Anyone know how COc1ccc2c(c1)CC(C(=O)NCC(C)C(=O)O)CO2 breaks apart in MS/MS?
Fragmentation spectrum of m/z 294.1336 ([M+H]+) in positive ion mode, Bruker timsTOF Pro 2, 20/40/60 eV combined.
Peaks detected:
strong (>30%): 135.0812 [C9H11O+] 163.0761 [C10H11O2+] 276.1235 [C15H18NO4+]
medium (5-30%): 77.0390 [C6H5+] 79.0543 [C6H7+] 86.0601 [C4H8NO+] 103.0545 [C8H7+] 105.0703 [C8H9+] 120.0574 [C8H8O+] 191.0711 [C11H11O3+] 220.0973 [C12H14NO3+] 294.1344 [C15H20NO5+]
